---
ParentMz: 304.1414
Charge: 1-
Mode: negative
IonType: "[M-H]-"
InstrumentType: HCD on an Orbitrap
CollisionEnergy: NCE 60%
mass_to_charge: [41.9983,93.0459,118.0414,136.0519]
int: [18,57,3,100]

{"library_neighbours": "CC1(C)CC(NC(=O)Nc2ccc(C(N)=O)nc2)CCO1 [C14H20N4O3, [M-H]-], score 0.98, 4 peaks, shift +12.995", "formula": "C14H19N5O3", "fragments": "136.0519 C6H6N3O-, 118.0414 C6H4N3-, 93.0459 C5H5N2-, 41.9983 CNO-", "diagnostic_ions": "41.9983 = cyanate", "rdbe": "8", "smiles": "CCC(=O)N1CCC(NC(=O)Nc2ccc(C(N)=O)nc2)C1", "name": "5-{[(1-propanoylpyrrolidin-3-yl)carbamoyl]amino}pyridine-2-carboxamide"}
